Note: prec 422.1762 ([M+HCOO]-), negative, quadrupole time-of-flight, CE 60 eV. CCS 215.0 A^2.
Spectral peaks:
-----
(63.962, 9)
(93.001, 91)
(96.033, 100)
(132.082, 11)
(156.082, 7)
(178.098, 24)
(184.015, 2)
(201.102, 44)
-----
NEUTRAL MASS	377.1773
CANDIDATE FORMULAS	C14H30F3N3OS2 (-0.6 ppm), C19H27N3O3S (+1.8 ppm), C11H23N9O6 (+2.3 ppm); 70 CHNOPSFCl formulas within 10 ppm
FORMULA	C19H27N3O3S
SMILES	C#CCN(Cc1ccc(C)cc1)C(=O)NC1CCN(S(=O)(=O)CC)CC1
NAME	3-[1-(ethanesulfonyl)piperidin-4-yl]-1-[(4-methylphenyl)methyl]-1-(prop-2-yn-1-yl)urea
